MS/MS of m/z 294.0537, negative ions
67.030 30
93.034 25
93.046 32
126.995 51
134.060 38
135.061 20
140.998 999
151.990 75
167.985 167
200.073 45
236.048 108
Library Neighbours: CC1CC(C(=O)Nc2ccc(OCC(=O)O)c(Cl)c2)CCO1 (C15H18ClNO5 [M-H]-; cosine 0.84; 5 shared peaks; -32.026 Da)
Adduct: [M-H]-
Neutral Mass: 295.0611
Candidate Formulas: C14H14ClNO4 (-0.5 ppm), C6H16Cl2FN5O3 (-1.5 ppm), C8H6F5N7 (+1.7 ppm), C10H12F3N3O2S (+2.5 ppm), C8H16ClF2NO6 (-8.3 ppm); 47 CHNOPSFCl formulas within 10 ppm
Formula: C14H14ClNO4
Fragments: 236.048 C12H11ClNO2-; 200.073 C12H10NO2-; 167.985 C7H3ClNO2-; 151.990 C7H3ClNO-; 126.995 C6H4ClO-
Smiles: O=C(O)COc1ccc(NC(=O)C2CC=CC2)cc1Cl
Name: 2-[2-chloro-4-(cyclopent-3-ene-1-amido)phenoxy]acetic acid
Instrument: Bruker timsTOF Pro 2
Collision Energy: 60 eV
Ccs: 175.7
